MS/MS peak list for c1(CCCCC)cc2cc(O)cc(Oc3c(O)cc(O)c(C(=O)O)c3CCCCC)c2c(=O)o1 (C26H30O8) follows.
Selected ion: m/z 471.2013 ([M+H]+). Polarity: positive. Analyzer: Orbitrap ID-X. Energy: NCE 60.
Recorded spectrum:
| m/z | rel. int. |
|---|---|
| 67.0542 | 142 |
| 68.9971 | 137 |
| 79.0543 | 219 |
| 91.0543 | 220 |
| 93.0699 | 175 |
| 107.0492 | 251 |
| 107.0856 | 128 |
| 121.0286 | 450 |
| 123.0442 | 319 |
| 131.0857 | 138 |
| 135.0443 | 181 |
| 135.0806 | 204 |
| 149.0599 | 175 |
| 150.0314 | 999 |
| 163.0392 | 358 |
| 177.0914 | 130 |
| 192.0421 | 246 |
| 215.0709 | 156 |
| 249.1125 | 420 |
| 261.1124 | 129 |
